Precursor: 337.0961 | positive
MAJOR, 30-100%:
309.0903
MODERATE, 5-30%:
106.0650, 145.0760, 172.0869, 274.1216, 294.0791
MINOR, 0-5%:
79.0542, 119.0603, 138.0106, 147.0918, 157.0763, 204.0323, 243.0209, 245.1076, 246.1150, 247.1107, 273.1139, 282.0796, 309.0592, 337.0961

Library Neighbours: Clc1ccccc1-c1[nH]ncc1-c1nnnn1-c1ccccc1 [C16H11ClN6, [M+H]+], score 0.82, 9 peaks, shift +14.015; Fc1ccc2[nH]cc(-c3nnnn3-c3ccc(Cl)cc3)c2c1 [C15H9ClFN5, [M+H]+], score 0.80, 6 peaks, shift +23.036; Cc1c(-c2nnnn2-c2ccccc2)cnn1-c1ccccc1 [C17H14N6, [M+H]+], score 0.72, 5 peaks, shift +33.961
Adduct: [M+H]+
Candidate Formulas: C17H13ClN6 (-0.6 ppm), C17H12F4N2O (+0.7 ppm), C14H16N4O4S (-1.2 ppm), C16H23Cl2FS (+2.0 ppm), C13H20O8S (+2.8 ppm); 47 CHNOPSFCl formulas within 5 ppm
Formula: C17H13ClN6
Fragments: 145.0760 C9H9N2+
Smiles: Cc1ccc(-n2nnnc2-c2cnn(-c3ccc(Cl)cc3)c2)cc1
Instrument: Orbitrap ID-X
Collision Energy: NCE 30
